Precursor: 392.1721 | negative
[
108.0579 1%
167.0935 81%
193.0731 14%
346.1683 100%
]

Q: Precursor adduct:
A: [M+HCOO]-
Q: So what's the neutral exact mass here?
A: 347.1758
Q: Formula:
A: C17H22FN5O2
Q: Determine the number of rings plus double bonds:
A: 9
Q: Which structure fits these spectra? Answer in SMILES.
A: N(C(=O)Nc1cc(C)n(CC(=O)NC)n1)C(C)c1ccc(F)cc1C
Q: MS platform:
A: Bruker timsTOF Pro 2
Q: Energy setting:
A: 20 eV
Q: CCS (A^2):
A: 197.8
